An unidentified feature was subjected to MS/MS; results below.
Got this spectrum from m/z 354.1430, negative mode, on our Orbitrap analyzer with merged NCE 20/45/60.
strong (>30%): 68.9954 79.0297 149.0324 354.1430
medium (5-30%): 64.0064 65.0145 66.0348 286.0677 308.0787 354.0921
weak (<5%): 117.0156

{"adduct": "[M-H]-", "neutral_mass": "355.1508", "precursor_ion": "C17H19F3N3O2-", "fragments": "308.0787 C15H11F3N2O2-; 149.0324 C5H4F3N2-; 79.0297 C4H3N2-; 68.9954 CF3-; 66.0348 C4H4N-", "formula": "C17H20F3N3O2", "groups": "amide, methoxy, benzene ring, pyrazole, trifluoromethyl", "smiles": "COc1ccc(C(C)(C)C)cc1NC(=O)c1cc(C(F)(F)F)nn1C", "name": "N-(5-tert-butyl-2-methoxyphenyl)-1-methyl-3-(trifluoromethyl)-1H-pyrazole-5-carboxamide"}
